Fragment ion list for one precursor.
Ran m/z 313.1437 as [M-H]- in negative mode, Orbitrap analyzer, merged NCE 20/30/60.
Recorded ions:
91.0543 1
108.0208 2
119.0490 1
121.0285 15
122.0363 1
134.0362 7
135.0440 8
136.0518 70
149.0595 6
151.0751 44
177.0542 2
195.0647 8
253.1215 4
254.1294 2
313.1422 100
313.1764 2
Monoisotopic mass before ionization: 314.1518. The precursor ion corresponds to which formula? C19H21O4-. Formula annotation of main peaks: 253.1215 C17H17O2-; 195.0647 C10H11O4-; 151.0751 C9H11O2-; 149.0595 C9H9O2-; 136.0518 C8H8O2-; 135.0440 C8H7O2-; 134.0362 C8H6O2-; 121.0285 C7H5O2-. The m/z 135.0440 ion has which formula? C8H7O2-. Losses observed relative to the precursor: C2H4O2 (acetic acid) to 253.1215. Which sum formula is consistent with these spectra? C19H22O4. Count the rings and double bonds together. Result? 9. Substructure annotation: carboxylic acid; methoxy; benzene ring. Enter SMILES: COc1ccc(CCC(=O)O)cc1OCCCc1ccccc1.
